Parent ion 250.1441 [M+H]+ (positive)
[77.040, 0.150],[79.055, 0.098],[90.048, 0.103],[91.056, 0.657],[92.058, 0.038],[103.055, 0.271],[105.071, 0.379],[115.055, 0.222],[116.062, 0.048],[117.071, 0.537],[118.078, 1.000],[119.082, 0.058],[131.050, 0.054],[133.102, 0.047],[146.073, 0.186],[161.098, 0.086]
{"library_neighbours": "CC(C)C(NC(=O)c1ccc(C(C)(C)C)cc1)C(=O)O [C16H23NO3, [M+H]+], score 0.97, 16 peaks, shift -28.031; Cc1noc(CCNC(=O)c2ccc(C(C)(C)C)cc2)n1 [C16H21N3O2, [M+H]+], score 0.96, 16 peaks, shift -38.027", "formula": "C14H19NO3", "diagnostic_ions": "77.040 = phenyl", "smiles": "CC(C)(C)c1ccc(C(=O)NCCC(=O)O)cc1", "instrument": "Bruker timsTOF Pro 2", "collision_energy": "60 eV", "ccs": "164.1"}
